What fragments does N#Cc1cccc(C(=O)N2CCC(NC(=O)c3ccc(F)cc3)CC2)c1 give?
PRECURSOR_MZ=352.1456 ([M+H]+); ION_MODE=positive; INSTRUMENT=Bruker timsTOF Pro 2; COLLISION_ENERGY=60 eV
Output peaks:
(74.015, 6),
(75.023, 15),
(78.034, 3),
(95.030, 100),
(96.045, 4),
(102.035, 37),
(123.025, 65),
(130.030, 18),
(130.041, 4)
CCS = 186.7
